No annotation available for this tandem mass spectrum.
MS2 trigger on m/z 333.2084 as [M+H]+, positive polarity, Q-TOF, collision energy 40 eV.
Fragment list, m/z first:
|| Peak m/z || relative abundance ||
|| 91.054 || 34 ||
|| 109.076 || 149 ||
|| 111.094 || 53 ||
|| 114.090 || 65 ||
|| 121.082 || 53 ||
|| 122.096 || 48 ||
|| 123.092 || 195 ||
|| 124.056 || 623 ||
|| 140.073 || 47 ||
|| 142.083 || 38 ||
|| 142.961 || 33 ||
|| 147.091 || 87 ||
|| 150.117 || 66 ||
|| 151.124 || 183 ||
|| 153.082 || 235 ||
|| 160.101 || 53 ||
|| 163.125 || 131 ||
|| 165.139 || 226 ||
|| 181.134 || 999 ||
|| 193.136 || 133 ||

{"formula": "C18H25FN4O", "groups": "secondary amine, pyridine, pyrazole, aryl fluoride", "name": "[1-(5-fluoropyridin-2-yl)ethyl]({[(2S,3R)-2-(1,3,5-trimethyl-1H-pyrazol-4-yl)oxolan-3-yl]methyl})amine", "smiles": "Cc1nn(C)c(C)c1C1OCCC1CNC(C)c1ccc(F)cn1"}
